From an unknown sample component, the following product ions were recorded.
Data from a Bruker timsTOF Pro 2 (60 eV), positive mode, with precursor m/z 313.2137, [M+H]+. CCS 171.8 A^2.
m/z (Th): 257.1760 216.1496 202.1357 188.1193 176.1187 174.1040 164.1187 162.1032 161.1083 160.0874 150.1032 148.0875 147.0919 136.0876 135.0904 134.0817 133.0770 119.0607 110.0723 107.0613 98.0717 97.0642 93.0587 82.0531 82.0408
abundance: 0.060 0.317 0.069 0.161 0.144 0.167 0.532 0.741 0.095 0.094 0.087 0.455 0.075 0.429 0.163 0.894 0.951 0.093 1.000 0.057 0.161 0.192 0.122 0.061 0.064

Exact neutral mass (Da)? 312.2062. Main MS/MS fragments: 216.1496 C13H18N3+; 164.1187 C9H14N3+; 162.1032 C9H12N3+; 148.0875 C8H10N3+; 136.0876 C7H10N3+; 133.0770 C8H9N2+; 110.0723 C5H8N3+; 97.0642 C4H7N3+. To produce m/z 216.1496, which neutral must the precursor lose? C4H7N3. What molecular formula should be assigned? C17H24N6. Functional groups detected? aniline nitrogen, piperidine, pyrimidine. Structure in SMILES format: Cc1cc(N2CCC(Cc3nncn3C)CC2)nc(C2CC2)n1. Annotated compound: 2-cyclopropyl-4-methyl-6-{4-[(4-methyl-4H-1,2,4-triazol-3-yl)methyl]piperidin-1-yl}pyrimidine.
